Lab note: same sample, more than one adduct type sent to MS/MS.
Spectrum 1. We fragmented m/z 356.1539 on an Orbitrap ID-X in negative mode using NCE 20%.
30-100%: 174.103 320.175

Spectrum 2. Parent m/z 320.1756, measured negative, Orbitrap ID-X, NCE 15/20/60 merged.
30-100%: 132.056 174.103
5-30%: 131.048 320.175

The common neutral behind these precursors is 321.1845 from 356.1539 as [M+Cl]-; 321.1829 from 320.1756 as [M-H]-.
{"formula": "C20H23N3O", "fragments": "from the [M-H]- precursor, 174.103 C10H12N3-, 132.056 C7H6N3-, 131.048 C7H5N3-", "smiles": "C=CCc1cccc(CNc2nc3ccccc3n2CCC)c1O"}
